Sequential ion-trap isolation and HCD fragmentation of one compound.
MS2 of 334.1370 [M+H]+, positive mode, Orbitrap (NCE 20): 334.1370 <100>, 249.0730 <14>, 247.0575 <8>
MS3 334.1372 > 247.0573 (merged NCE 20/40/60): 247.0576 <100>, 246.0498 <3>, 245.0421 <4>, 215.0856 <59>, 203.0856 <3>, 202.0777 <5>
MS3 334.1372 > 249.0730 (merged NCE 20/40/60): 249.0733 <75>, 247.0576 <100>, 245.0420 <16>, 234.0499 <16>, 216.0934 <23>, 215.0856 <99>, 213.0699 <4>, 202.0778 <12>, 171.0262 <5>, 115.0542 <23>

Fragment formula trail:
C20H20N3S+ -(C3H9N3)-> C17H11S+
C20H20N3S+ -(C3H7N3)-> C17H13S+
Write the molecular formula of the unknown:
C20H19N3S
Structure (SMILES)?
c1ccc(Sc2cccc3ccccc23)c(CNC2=NCCN2)c1
